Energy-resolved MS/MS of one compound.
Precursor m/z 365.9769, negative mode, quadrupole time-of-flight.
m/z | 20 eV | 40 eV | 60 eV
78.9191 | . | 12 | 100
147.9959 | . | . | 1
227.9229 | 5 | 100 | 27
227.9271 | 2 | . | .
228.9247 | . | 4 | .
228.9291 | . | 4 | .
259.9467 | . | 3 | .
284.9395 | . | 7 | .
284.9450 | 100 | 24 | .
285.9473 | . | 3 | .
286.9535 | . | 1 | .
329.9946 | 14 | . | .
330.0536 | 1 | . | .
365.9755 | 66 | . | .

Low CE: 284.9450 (C10H7BrClN2O-) most intense. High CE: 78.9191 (Br-) most intense.
Question: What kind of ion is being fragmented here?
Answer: [M-H]-
Question: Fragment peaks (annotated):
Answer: 284.9450 C10H7BrClN2O-; 227.9229 C8H4BrClN-; 78.9191 Br-
Question: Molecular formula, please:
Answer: C13H11BrClN5O
Question: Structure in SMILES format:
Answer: c12ccc(Br)cc1c(Cl)c(C(=O)N(C)Cc1nnc[nH]1)[nH]2
